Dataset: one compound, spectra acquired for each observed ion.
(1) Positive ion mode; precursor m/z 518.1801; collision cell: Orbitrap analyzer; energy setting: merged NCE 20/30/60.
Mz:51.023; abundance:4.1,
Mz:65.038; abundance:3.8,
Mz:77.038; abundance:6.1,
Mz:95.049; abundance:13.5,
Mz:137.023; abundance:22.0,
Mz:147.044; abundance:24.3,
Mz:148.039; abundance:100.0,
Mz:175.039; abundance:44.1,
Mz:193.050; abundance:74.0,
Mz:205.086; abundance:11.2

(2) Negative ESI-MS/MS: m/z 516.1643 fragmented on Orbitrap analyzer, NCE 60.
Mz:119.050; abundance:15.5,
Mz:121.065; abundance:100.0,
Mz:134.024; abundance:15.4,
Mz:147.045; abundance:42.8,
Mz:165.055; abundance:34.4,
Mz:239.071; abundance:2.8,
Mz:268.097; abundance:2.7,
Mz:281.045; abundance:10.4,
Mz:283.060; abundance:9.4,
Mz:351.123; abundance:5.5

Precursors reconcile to 517.1728 from 518.1801 as [M+H]+, 517.1716 from 516.1643 as [M-H]-.
- Suggest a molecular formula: C29H27NO8
- Key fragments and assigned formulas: from the [M+H]+ precursor, 193.050 C10H9O4+, 175.039 C10H7O3+, 148.039 C8H6NO2+, 147.044 C9H7O2+, 137.023 C7H5O3+
- To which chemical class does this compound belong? Benzenoids > Benzene and substituted derivatives > Benzophenones
- Structural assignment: O=C(O)CCc1cc(C(=O)c2ccc(OC3CCCC3)cc2O)ccc1OCc1ccc2c(=O)[nH]oc2c1
